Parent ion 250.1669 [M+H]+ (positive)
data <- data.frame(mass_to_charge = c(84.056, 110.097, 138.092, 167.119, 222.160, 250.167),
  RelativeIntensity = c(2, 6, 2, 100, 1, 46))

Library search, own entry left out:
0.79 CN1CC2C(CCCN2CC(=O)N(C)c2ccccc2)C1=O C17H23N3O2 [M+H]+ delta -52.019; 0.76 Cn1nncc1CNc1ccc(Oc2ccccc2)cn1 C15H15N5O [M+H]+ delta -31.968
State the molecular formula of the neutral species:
C12H19N5O
Note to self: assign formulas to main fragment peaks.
167.119 C9H15N2O+, 110.097 C7H12N+
Proposed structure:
c1(CN2CCCC3C(=O)N(C)CC32)cnnn1C
Which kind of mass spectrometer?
Bruker timsTOF Pro 2
CE:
20 eV
CCS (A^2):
160.2
